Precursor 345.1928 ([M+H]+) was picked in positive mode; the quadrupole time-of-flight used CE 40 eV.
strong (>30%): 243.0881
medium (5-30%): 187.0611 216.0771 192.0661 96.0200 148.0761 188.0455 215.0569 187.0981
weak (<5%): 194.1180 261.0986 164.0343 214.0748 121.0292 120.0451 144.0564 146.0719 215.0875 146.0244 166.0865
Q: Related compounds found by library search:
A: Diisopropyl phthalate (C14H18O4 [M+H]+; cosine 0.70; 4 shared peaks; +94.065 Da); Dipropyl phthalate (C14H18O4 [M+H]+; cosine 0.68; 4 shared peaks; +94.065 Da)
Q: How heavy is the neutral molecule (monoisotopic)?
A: 344.1848
Q: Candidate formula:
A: C18H24N4O3
Q: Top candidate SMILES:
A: CCOC(=O)c1cccc(N(CC)C(=O)c2ncn(C(C)(C)C)n2)c1
